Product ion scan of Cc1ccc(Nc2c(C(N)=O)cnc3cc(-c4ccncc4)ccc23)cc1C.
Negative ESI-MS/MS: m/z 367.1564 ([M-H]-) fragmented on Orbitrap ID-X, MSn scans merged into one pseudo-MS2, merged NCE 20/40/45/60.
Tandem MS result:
41.998 -> 0.14; 220.088 -> 0.30; 322.134 -> 0.13; 324.149 -> 0.38; 349.144 -> 0.04; 367.155 -> 1.00
